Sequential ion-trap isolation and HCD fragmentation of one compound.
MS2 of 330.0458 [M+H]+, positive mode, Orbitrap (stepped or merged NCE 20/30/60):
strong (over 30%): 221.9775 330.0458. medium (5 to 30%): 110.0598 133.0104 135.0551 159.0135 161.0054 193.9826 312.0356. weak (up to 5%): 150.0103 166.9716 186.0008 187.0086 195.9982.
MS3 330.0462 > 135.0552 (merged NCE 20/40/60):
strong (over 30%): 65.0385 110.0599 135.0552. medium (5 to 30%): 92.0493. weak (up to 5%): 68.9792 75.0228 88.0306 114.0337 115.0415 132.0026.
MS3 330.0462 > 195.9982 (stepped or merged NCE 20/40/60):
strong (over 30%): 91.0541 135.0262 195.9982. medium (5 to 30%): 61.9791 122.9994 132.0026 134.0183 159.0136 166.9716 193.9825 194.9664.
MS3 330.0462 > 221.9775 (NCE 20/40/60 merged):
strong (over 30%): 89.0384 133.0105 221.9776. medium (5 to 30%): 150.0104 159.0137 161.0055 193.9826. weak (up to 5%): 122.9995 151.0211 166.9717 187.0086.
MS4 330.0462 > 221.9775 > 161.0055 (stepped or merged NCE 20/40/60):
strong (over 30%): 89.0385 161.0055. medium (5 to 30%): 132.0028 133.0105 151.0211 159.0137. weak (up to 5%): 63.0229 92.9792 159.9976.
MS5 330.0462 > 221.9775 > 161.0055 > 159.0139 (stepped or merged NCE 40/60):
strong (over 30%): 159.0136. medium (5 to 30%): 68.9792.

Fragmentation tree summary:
C16H13ClN3OS+ -(C9H6ClNS)-> C7H7N2O+
C16H13ClN3OS+ -(C7H6N2O)-> C9H7ClNS+
C16H13ClN3OS+ -(C6H8N2)-> C10H5ClNOS+ -(CClN)-> C9H5OS+
FORMULA: C16H12ClN3OS
SMILES: O=C(NCc1ccccn1)c1sc(Cl)nc1-c1ccccc1
